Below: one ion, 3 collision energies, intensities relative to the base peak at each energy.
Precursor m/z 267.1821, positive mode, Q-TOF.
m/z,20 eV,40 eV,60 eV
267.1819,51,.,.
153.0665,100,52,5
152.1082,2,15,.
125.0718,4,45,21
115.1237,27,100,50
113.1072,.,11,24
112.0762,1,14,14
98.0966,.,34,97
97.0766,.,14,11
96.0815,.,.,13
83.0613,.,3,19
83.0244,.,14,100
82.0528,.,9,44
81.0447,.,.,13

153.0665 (C7H9N2O2+) is most intense at low collision energy but is overtaken by 83.0244 (C3H3N2O+) at high collision energy.
{"adduct": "[M+H]+", "fragments": "153.0665 C7H9N2O2+; 152.1082 C9H14NO+; 125.0718 C6H9N2O+; 115.1237 C6H15N2+; 113.1072 C6H13N2+; 112.0762 C6H10NO+; 98.0966 C6H12N+; 97.0766 C5H9N2+", "formula": "C13H22N4O2", "smiles": "Cc1noc(CCCC(=O)N2CC(C)NC(C)C2)n1"}
